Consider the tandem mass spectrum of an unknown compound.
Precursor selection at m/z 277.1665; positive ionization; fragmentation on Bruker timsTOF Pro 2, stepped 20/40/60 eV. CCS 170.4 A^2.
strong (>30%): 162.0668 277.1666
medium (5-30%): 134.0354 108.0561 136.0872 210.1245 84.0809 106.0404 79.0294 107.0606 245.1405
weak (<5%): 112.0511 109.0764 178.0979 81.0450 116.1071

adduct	[M+H]+
formula	C14H20N4O2
groups	methoxy; urea; pyrimidine
smiles	COC1(CNC(=O)Nc2cnc(C3CC3)nc2)CCC1
